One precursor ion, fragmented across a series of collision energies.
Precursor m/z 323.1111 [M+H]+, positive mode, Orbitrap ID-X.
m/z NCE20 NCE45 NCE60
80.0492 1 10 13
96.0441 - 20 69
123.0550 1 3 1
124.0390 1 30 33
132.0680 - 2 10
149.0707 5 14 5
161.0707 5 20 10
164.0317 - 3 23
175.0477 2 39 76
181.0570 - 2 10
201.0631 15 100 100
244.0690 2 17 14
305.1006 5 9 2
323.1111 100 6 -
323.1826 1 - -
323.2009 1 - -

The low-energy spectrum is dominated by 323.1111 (C15H14F3N4O+), the high-energy spectrum by 201.0631 (C9H8F3N2+).
So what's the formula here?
C15H13F3N4O
Report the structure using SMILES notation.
O=C(NC1CN(c2cc(C(F)(F)F)ccn2)C1)c1ccccn1
